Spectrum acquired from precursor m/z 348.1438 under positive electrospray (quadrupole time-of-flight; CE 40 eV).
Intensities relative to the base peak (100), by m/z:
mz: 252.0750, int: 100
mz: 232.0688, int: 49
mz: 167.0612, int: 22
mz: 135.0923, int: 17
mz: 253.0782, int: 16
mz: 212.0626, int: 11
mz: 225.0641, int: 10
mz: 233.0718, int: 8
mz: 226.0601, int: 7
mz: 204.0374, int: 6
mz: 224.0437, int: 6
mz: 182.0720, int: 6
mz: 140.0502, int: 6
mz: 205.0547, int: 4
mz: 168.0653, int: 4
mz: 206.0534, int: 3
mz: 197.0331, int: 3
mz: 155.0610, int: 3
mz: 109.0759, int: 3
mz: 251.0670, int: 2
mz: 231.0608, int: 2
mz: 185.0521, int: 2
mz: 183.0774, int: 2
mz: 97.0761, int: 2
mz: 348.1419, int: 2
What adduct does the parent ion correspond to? [M+H]+. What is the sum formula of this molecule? C17H16F3N5. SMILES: Cc1cc(C)n(C2CN(c3nc(C(F)(F)F)nc4ccccc34)C2)n1.
